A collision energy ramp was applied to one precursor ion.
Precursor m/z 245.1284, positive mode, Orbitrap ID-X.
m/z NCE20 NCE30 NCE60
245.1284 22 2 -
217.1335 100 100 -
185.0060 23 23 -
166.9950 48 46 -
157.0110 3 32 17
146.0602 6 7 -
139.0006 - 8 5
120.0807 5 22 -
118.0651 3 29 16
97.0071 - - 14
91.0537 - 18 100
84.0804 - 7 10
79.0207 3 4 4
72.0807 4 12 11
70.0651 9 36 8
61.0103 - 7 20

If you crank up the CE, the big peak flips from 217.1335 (C13H17N2O+) to 91.0537 (C7H7+).
{"adduct": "[M+H-H2O]+", "fragments": "217.1335 C13H17N2O+, 120.0807 C8H10N+, 118.0651 C8H8N+, 97.0071 C8H+, 91.0537 C7H7+, 84.0804 C5H10N+, 72.0807 C4H10N+, 70.0651 C4H8N+", "formula": "C14H18N2O3", "smiles": "O=C(NCC(=O)N1CCCC1)C(O)c1ccccc1"}
